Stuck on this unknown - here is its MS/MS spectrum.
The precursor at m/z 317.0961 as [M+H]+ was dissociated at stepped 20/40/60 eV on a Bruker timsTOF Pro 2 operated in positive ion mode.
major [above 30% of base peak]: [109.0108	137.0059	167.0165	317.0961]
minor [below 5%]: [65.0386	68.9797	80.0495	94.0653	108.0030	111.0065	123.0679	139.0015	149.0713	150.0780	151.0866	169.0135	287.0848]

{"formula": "C16H16N2O3S", "smiles": "Cc1cnc2c(c1)N(C(=O)c1cc3c(s1)CCOC3)CCO2"}
